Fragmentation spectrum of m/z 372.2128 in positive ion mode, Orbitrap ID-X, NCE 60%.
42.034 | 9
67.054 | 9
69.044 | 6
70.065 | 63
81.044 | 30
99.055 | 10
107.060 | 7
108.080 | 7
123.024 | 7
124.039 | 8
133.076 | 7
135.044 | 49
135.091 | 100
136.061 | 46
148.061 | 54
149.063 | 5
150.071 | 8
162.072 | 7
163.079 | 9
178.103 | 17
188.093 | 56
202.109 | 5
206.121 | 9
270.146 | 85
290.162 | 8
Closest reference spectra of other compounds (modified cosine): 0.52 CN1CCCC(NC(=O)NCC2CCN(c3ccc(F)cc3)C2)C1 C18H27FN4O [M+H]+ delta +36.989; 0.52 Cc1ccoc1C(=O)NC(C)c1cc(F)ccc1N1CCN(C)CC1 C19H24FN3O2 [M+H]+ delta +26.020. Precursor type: [M+H]+. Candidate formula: C18H25N7O2. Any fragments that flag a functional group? 136.061 = protonated adenine. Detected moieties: alcohol; piperidine; imidazole; pyrazole; pyrimidine. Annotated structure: c12ncn(CC(C)(CO)CO)c1ncnc2N1CCCC(c2ccn[nH]2)C1.
